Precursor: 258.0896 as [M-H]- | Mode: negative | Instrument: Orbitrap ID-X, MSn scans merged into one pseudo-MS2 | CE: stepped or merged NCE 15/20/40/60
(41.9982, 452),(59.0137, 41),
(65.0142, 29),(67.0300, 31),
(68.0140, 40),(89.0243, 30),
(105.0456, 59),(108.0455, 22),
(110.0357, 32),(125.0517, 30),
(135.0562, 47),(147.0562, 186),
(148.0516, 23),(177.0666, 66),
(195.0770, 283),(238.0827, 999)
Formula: C10H14FN3O4. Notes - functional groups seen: alcohol, pyrimidine. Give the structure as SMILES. C(O)C1OC(n2ccc(N)nc2=O)C(C)(F)C1O.
